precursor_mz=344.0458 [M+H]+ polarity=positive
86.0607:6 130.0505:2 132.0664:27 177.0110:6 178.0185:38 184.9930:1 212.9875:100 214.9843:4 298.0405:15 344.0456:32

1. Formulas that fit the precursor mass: C12H16Cl2FNO5 (-1.3 ppm), C15H15Cl2NO4 (+2.1 ppm), C13H17Cl2F2NOS (+2.7 ppm), C8H12Cl2FN7O3 (+6.6 ppm), C11H15F2NO5S2 (+7.4 ppm); 112 CHNOPSFCl formulas within 10 ppm
2. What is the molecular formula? C15H15Cl2NO4
3. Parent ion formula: C15H16Cl2NO4+
4. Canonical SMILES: O=C(O)C1CN(C(=O)C2CC2c2ccc(Cl)cc2Cl)CCO1
5. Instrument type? Bruker timsTOF Pro 2
6. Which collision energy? 20 eV
7. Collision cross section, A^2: 174.0
